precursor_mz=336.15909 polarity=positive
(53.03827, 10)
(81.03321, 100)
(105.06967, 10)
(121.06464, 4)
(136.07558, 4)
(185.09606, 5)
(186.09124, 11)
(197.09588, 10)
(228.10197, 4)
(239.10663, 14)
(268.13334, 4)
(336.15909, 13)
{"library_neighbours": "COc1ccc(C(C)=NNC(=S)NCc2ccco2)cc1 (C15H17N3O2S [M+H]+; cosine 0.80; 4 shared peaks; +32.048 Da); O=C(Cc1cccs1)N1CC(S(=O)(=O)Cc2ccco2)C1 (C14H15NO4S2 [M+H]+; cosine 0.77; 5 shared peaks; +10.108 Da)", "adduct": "[M+H]+", "formula": "C21H21NO3", "smiles": "Cc1ccc(O)c(C(CC(=O)NCc2ccco2)c2ccccc2)c1", "instrument": "Orbitrap ID-X", "collision_energy": "NCE 15/20/60 merged"}
